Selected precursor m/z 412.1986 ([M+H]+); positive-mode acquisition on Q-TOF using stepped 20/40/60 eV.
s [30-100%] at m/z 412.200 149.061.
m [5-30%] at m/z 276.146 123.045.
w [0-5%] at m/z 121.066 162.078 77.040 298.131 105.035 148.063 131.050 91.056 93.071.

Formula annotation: C21H25N5O4. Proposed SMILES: CN(Cc1ccc2c(c1)OCCO2)c1ncnc2c1ncn2C1CC(CO)(CO)C1.
